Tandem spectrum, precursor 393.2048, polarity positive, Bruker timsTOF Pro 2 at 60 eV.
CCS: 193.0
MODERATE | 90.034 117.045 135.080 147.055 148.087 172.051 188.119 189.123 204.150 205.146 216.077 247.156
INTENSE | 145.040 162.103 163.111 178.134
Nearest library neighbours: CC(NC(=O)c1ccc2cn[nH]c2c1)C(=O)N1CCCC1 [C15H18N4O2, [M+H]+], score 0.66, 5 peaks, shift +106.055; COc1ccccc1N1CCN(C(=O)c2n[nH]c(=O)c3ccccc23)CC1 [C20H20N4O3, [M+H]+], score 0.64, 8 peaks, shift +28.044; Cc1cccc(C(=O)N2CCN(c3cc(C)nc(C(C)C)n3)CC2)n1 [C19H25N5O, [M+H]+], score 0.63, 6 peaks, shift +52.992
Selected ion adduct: [M+H]+
Candidate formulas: C26H29FS (+0.3 ppm), C21H24N6O2 (+3.7 ppm), C18H34ClN2O3P (-5.2 ppm), C16H32F4N2S2 (+8.2 ppm); 86 CHNOPSFCl formulas within 10 ppm
Formula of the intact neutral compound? C21H24N6O2
Unsaturation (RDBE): 13
Identify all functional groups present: amide, benzene ring, piperazine, pyrimidine
What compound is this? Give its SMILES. Cc1cc(C(C)C)nc(N2CCN(C(=O)c3nc4ccccc4c(=O)[nH]3)CC2)n1
